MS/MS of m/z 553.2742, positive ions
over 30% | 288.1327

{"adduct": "[2M+Na]+", "neutral_mass": "265.1426", "formula": "C13H19N3O3", "instrument": "Bruker timsTOF Pro 2", "collision_energy": "20 eV", "ccs": "228.2"}
